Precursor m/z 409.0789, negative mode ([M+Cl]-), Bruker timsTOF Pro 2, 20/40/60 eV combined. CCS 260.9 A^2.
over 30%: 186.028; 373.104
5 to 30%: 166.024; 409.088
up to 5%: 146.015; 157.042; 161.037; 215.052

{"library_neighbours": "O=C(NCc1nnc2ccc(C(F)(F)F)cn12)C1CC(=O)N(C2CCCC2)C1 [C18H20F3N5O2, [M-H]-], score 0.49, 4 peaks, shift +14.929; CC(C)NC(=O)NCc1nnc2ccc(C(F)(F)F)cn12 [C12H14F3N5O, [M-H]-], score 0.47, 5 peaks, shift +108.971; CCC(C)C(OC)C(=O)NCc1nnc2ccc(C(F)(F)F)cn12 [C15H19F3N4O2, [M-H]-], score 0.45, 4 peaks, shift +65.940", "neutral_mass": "374.1103", "candidate_formulas": "C13H27ClN2O4S2 (-1.5 ppm), C17H13F3N6O (-2.1 ppm), C14H15ClN10O (-6.4 ppm), C20H17F3N2S (+8.1 ppm); 141 CHNOPSFCl formulas within 10 ppm", "formula": "C17H13F3N6O", "precursor_ion": "C17H13ClF3N6O-", "fragments": "373.104 C17H12F3N6O-; 186.028 C7H3F3N3-", "neutral_losses": "ClH (hydrogen chloride) to 373.104", "smiles": "c12ccc(C(F)(F)F)cn1c(CNC(=O)NCc1cccc(C#N)c1)nn2", "name": "1-[(3-cyanophenyl)methyl]-3-{[6-(trifluoromethyl)-[1,2,4]triazolo[4,3-a]pyridin-3-yl]methyl}urea"}
